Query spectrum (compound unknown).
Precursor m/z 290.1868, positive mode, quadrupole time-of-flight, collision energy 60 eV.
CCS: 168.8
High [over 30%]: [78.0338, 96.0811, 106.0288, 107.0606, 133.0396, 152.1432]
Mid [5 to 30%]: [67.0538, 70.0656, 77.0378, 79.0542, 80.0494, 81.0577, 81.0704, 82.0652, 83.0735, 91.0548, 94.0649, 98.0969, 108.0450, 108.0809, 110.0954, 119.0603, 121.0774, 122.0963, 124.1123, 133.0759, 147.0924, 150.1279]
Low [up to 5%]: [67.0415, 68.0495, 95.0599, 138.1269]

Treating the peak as [M+H]+ leaves a neutral of 290.1868 - 1.0073 = 289.1795 Da.
Mass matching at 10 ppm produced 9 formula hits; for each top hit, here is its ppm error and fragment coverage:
C9H23N9S -0.7 ppm, 71%
C16H23N3O2 +1.7 ppm, 100%
C13H24FN3O3 -2.2 ppm, 50%
C11H24ClN7 +4.7 ppm, 67%
C9H20FN9O +7.1 ppm, 74%
Flag: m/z 152.1432 has no C9H20FN9O-derived formula; C16H23N3O2 gives C10H18N+.
Formula C16H23N3O2 matches the most product ion signal (+1.7 ppm, 7 rings plus double bonds).
The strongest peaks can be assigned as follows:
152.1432 C10H18N+, loss of C6H6N2O2
133.0396 C7H5N2O+, loss of C9H19NO
107.0606 C6H7N2+, loss of C10H17NO2
106.0288 C6H4NO+, loss of C10H20N2O
96.0811 C6H10N+, loss of C10H14N2O2
94.0649 C6H8N+, loss of C10H16N2O2
78.0338 C5H4N+, loss of C11H20N2O2
Cleaved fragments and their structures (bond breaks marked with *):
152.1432 *CCC(C*)C1CCN(C)CC1
106.0288 *C(=O)c1cccnc1*
96.0811 *C1CCN(C)CC1
78.0338 *c1cccnc1*
Our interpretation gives 2-[3-(1-methylpiperidin-4-yl)pyrrolidin-1-yl]pyridine-3-carboxylic acid (C16H23N3O2): CN1CCC(C2CCN(c3ncccc3C(=O)O)C2)CC1
